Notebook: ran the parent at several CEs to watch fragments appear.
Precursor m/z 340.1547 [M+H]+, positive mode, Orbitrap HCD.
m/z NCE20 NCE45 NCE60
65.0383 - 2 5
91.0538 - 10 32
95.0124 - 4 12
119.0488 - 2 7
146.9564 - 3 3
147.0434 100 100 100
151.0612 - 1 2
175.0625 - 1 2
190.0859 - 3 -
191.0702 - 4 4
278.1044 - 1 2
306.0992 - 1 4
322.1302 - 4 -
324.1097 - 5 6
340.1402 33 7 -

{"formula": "C20H21NO4", "smiles": "c1(-c2ccco2)ccc(CNC(=O)COc2ccc(C(C)C)cc2)o1"}
